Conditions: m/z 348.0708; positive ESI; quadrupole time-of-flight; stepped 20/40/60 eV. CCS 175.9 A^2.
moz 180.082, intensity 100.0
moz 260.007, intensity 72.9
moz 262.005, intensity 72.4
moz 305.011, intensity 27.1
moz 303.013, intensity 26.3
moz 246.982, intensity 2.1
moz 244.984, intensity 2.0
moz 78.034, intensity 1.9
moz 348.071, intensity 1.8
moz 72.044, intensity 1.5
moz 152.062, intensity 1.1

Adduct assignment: [M+H]+
Identify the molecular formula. C16H18BrN3O
Any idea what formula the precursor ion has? C16H19BrN3O+
Fragment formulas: 303.013 C14H12BrN2O+; 260.007 C13H11BrN+; 180.082 C13H10N+
Structure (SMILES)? CN(C)C(=O)NC(Cc1ccccn1)c1ccc(Br)cc1
